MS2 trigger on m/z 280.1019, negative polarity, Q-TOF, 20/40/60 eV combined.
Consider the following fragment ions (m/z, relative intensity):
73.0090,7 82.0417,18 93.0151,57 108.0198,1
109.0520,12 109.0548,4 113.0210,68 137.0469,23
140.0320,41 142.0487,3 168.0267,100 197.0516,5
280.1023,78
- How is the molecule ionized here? [M-H]-
- What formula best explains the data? C12H13F2N5O
- Functional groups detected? urea, benzene ring, aryl fluoride
- Best-matching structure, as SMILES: c1(F)cc(F)cc(CNC(=O)NCc2ncnn2C)c1
